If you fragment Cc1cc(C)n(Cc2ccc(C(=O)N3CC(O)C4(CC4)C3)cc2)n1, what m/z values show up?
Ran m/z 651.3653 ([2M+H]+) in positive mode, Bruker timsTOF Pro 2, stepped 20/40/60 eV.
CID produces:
ions = [(326.187, 100, "C19H24N3O2+"), (230.119, 32, "C14H16NO2+"), (202.123, 7, "C13H16NO+"), (213.105, 5), (91.054, 5, "C7H7+"), (112.076, 5, "C6H10NO+"), (212.107, 3, "C14H14NO+"), (308.176, 2, "C19H22N3O+")]
